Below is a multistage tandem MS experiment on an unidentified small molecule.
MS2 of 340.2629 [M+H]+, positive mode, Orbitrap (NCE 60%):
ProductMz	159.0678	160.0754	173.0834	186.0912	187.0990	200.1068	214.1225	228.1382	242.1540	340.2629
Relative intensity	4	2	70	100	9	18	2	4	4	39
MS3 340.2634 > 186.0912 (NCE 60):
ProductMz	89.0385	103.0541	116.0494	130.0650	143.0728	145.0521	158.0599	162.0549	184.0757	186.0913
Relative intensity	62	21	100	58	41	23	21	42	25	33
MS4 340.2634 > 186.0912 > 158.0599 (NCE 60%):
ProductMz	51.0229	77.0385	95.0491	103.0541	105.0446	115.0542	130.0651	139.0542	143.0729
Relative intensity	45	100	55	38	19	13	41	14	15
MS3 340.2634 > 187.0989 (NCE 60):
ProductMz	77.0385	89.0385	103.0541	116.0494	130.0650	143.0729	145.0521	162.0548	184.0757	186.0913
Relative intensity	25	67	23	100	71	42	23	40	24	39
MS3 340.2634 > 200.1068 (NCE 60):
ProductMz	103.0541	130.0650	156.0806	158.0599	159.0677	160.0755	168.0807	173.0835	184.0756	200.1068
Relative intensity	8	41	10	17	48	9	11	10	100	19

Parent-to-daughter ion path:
C23H34NO+ -(C11H22)-> C12H12NO+ -(C2H4)-> C10H8NO+
C23H34NO+ -(C11H21)-> C12H13NO+
C23H34NO+ -(C10H20)-> C13H14NO+
1. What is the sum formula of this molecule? C23H33NO
2. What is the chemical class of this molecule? Organoheterocyclic compounds / Quinolines and derivatives
3. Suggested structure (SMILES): c12ccccc1c(=O)cc(CCCCCCCC=CCCCC)n2C
4. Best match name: Evocarpine
5. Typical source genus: Tetradium
